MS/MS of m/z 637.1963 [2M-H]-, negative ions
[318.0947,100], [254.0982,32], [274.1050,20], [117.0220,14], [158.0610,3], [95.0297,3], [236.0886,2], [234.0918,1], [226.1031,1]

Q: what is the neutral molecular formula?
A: C17H15F2NO3
Q: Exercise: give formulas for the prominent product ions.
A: 318.0947 C17H14F2NO3-; 274.1050 C16H14F2NO-; 254.0982 C16H13FNO-
Q: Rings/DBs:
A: 10
Q: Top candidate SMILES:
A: C(=O)(O)c1ccc(C(=O)NCCCc2cccc(F)c2)c(F)c1
Q: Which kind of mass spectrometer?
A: Bruker timsTOF Pro 2
Q: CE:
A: 20/40/60 eV combined
Q: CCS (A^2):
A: 251.2
